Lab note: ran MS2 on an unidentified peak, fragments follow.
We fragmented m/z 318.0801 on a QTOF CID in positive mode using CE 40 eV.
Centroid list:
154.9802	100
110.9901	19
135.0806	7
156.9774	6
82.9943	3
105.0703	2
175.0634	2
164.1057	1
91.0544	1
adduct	[M+H]+
formula	C16H15NO4S
smiles	COc1cccc2c1CCN(C(=O)c1ccc(C(=O)O)s1)C2
